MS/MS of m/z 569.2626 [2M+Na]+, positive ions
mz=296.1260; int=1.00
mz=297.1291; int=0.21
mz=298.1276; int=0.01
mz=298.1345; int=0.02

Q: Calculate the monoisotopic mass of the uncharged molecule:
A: 273.1365
Q: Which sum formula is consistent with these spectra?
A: C16H19NO3
Q: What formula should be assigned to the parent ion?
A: C32H38N2NaO6+
Q: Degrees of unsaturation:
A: 8
Q: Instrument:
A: Bruker timsTOF Pro 2
Q: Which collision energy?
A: stepped 20/40/60 eV
Q: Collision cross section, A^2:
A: 242.8
